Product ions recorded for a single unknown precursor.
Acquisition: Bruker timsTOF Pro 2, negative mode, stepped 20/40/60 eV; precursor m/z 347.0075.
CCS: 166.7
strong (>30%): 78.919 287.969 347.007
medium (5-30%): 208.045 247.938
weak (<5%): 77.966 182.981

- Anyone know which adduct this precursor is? [M-H]-
- Neutral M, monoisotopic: 348.0143
- Write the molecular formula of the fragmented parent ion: C12H16BrN2O3S-
- Label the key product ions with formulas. 287.969 C10H11BrNO2S-, 247.938 C7H7BrNO2S-, 78.919 Br-
- Label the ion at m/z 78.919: Br-
- Anyone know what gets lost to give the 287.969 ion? C2H5NO
- Are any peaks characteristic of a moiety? 78.919 = bromide
- Which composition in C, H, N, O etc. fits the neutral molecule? C12H17BrN2O3S
- What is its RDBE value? 5
- Functional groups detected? amide; sulfonamide; benzene ring; aryl bromide
- What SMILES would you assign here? c1(S(=O)(=O)NC(C)(C)CC(N)=O)ccc(C)cc1Br
- Name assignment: 3-(2-bromo-4-methylbenzenesulfonamido)-3-methylbutanamide
